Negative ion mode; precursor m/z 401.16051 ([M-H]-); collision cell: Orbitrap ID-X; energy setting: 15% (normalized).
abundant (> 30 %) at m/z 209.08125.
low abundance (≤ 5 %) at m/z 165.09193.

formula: C22H26O7
smiles: COc1c(C)c(O)c(C)c(C)c1C(=O)Oc1c(C)c(C)c(C(=O)O)c(OC)c1C
